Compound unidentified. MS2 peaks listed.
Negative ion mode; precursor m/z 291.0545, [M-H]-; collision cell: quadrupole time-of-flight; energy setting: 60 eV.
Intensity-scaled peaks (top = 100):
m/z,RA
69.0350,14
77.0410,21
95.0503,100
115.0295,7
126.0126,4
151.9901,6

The [M-H]- assignment implies a neutral mass of 291.0545 + 1.0073 = 292.0618 Da.
Taking C14H13ClN2O3 from the 61 candidates at 10 ppm (+1.0 ppm error, RDBE 9).
Sub-formulas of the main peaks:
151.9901 C7H3ClNO-, loss of C7H9NO2
115.0295 C7H3N2-, loss of C7H9ClO3
95.0503 C6H7O-, loss of C8H5ClN2O2
77.0410 C6H5-, loss of C8H7ClN2O3
69.0350 C4H5O-, loss of C10H7ClN2O2
Possible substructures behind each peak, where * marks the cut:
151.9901 *c1ccc(C(N)=O)c(Cl)c1
95.0503 *c1ccc(CC)o1
69.0350 *c1ccc(*)o1
So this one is N-(4-carbamoyl-3-chlorophenyl)-5-ethylfuran-2-carboxamide, C14H13ClN2O3, with SMILES CCc1ccc(C(=O)Nc2ccc(C(N)=O)c(Cl)c2)o1.
